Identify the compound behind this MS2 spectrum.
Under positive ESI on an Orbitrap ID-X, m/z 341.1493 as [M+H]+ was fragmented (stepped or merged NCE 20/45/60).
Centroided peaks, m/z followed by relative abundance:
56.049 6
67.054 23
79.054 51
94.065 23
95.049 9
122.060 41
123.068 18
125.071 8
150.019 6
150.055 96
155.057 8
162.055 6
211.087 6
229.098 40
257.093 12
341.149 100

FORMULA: C19H20N2O4
SMILES: CCc1cc(C(=O)Nc2ccc3c(c2)OC2(CCCC2)O3)cc(=O)[nH]1
